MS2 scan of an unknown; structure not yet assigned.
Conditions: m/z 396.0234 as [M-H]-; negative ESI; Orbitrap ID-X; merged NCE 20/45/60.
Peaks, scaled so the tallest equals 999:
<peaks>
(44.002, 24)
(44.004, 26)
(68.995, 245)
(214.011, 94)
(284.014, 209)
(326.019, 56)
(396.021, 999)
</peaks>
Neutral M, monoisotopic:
397.0304
Calculated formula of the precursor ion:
C16H9ClF6NO2-
Which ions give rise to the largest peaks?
326.019 C15H8ClF3NO2-, 68.995 CF3-
How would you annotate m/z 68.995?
CF3-
Product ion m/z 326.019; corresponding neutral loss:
CHF3
Which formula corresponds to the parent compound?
C16H10ClF6NO2
Degrees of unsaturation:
9
Which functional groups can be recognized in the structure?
amide; alcohol; benzene ring; trifluoromethyl; aryl chloride
Resolved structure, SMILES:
O=C(Nc1ccc(C(O)(C(F)(F)F)C(F)(F)F)cc1)c1ccccc1Cl
